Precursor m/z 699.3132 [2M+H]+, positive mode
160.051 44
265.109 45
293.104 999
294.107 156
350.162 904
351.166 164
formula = C19H19N5O2
fragments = 350.162 C19H20N5O2+; 293.104 C16H13N4O2+; 265.109 C15H13N4O+; 160.051 C8H6N3O+
smiles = Cc1nc2cc(C(=O)Nc3cc(C(=O)NC4CC4)ccc3C)cnc2[nH]1
instrument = Bruker timsTOF Pro 2
collision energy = stepped 20/40/60 eV
ccs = 267.7
